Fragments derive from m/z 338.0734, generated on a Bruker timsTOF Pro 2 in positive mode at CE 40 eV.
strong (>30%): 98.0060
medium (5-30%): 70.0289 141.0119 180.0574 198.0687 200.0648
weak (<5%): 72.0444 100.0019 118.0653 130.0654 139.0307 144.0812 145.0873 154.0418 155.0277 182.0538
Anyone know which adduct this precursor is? [M+H]+
Which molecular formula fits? C15H16ClN3O2S
Can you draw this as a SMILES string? O=C(NCc1nccs1)N1CCOC(c2ccccc2Cl)C1
